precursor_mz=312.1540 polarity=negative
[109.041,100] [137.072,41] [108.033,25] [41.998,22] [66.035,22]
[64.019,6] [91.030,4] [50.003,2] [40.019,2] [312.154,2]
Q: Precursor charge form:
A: [M-H]-
Q: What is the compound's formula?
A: C15H21F2N3O2
Q: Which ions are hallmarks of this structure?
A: 41.998 = cyanate
Q: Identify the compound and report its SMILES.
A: CCOc1cccc(NC(=O)NC2(C)CCC(F)(F)CC2)n1
Q: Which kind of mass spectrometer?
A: Orbitrap ID-X, MSn scans merged into one pseudo-MS2
Q: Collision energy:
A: merged NCE 15/20/40/60
